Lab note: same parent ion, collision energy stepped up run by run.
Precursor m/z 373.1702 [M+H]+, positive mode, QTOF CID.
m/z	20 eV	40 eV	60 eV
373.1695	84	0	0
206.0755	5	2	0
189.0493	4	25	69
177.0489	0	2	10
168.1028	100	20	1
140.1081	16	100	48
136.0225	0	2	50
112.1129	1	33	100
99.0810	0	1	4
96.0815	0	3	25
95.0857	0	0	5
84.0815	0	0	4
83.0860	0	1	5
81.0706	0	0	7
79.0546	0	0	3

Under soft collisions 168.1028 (C9H14NO2+) leads; under hard collisions 112.1129 (C7H14N+) leads.
- Formula: C19H24N4O2S
- Output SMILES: O=C(CN1CCCCCCC1=O)NCCc1nc(-c2ccccn2)cs1
